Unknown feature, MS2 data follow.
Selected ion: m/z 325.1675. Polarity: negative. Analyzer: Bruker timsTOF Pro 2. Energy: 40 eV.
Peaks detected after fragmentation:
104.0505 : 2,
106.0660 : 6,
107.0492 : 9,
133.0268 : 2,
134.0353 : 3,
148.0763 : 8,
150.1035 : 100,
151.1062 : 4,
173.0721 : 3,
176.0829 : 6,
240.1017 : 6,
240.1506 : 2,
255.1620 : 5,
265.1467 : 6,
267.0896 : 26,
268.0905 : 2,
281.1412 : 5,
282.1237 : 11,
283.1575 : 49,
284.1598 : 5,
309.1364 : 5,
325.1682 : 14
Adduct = [M-H]-
Formula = C18H22N4O2
Smiles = CC(=O)Nc1cc(C(=O)Nc2cnc(CC(C)C)nc2)ccc1C
